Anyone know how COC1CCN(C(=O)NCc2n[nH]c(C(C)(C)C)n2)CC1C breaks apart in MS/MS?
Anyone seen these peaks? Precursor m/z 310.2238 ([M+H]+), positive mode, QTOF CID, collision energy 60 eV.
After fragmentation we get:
70.066	6	C4H8N+
77.039	11	C6H5+
79.055	33	C6H7+
80.050	6	C5H6N+
81.058	7	C5H7N+
81.071	37	C6H9+
82.066	72	C5H8N+
84.082	61	C5H10N+
94.066	11	C6H8N+
95.074	5	C6H9N+
96.082	28	C6H10N+
97.089	18	C6H11N+
98.097	47	C6H12N+
110.097	5	C7H12N+
112.113	4	C7H14N+
123.080	4
124.077	6	C7H10NO+
126.055	4	C6H8NO2+
138.103	100	C7H12N3+
156.103	4	C8H14NO2+
Collision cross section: 180.9
